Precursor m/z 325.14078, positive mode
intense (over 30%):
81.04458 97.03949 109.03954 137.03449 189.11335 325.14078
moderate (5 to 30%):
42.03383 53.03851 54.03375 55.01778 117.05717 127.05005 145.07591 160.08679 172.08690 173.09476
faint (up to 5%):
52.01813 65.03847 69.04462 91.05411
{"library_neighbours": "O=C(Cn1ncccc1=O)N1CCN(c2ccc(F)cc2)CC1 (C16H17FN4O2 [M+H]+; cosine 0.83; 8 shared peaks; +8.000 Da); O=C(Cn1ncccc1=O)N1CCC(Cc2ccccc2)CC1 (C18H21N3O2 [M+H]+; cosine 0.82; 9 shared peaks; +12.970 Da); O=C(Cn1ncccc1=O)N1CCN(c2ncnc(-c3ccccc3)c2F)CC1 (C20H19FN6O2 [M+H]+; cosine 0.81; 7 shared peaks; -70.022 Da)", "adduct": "[M+H]+", "candidate_formulas": "C16H16N6O2 (+0.1 ppm), C13H25O7P (-0.9 ppm), C13H20ClF3N4 (+2.0 ppm), C15H26ClFO2S (+2.8 ppm), C21H18F2O (+2.9 ppm); 27 CHNOPSFCl formulas within 5 ppm", "formula": "C16H16N6O2", "smiles": "Cn1nccc1-c1cncc(CNC(=O)Cn2ncccc2=O)c1", "instrument": "Orbitrap ID-X, MSn scans merged into one pseudo-MS2", "collision_energy": "stepped or merged NCE 20/30/40/60"}
